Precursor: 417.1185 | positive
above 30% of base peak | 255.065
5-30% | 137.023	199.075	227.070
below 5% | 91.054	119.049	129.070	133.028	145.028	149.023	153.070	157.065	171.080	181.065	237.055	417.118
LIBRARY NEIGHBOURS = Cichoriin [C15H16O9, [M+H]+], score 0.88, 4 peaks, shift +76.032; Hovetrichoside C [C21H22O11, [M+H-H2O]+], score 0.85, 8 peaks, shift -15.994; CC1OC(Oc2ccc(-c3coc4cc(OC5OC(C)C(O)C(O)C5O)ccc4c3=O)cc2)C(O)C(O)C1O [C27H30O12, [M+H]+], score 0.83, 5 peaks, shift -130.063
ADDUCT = [M+H]+
FORMULA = C21H20O9
FRAGMENTS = 255.065 C15H11O4+, 227.070 C14H11O3+
CLASS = Phenylpropanoids and polyketides > Isoflavonoids > Isoflavonoid O-glycosides
NAME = Daidzin
SMILES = O=c1c(-c2ccc(O)cc2)coc2cc(OC3OC(CO)C(O)C(O)C3O)ccc12
MAIN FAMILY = Fabaceae
INSTRUMENT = Orbitrap ID-X
COLLISION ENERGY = merged NCE 15/20/60
